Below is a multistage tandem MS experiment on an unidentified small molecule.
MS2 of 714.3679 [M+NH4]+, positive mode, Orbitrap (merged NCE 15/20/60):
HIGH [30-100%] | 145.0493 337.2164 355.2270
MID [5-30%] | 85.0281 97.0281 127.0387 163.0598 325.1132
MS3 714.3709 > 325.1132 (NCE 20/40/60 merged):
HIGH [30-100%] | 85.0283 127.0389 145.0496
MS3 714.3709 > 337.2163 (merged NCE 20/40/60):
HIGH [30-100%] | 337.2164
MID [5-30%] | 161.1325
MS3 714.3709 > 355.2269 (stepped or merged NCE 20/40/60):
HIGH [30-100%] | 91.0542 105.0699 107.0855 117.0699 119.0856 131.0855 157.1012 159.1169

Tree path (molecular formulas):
C35H56NO14+ -(C23H35NO4)-> C12H21O10+
C35H56NO14+ -(C12H27NO12)-> C23H29O2+
C35H56NO14+ -(C12H25NO11)-> C23H31O3+
{"formula": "C35H52O14", "class": "Steroidal glycosides", "smiles": "C12=CCC3C(CCC4(C)C(=C5COC(=O)C5)CCC34O)C1(C)CCC(OC1OC(CO)C(O)C(OC3OC(CO)C(O)C(O)C3O)C1O)C2"}
